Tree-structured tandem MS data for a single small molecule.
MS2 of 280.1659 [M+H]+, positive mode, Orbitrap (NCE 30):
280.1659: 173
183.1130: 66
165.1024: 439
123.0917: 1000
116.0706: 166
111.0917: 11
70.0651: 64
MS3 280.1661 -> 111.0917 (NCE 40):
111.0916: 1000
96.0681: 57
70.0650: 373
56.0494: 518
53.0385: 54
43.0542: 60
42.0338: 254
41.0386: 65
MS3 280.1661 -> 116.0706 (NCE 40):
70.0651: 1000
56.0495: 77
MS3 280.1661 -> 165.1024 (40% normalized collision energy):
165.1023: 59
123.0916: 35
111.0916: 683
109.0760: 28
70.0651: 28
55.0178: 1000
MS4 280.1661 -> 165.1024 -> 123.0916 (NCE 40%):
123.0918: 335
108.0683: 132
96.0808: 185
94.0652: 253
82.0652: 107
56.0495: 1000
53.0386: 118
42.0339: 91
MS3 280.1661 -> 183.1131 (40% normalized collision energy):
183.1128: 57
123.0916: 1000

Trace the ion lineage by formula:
C14H22N3O3+ -(C8H11NO3)-> C6H11N2+
C14H22N3O3+ -(C9H12N2O)-> C5H10NO2+
C14H22N3O3+ -(C5H9NO2)-> C9H13N2O+ -(C2H2O)-> C7H11N2+
Best-fit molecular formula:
C14H21N3O3
Inferred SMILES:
Cc1nn(C)c(C)c1CCC(=O)N1CCCC1C(=O)O
